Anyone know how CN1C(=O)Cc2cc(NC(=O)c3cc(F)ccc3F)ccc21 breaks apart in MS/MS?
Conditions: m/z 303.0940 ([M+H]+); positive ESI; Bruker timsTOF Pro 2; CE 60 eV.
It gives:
Abundant, > 30 %: 113.020	141.015
Less abundant, 5–30 %: 91.054	147.058	117.058	118.065	134.060	162.078	146.061	120.045	161.071
Low abundance, ≤ 5 %: 77.038	133.075	106.066
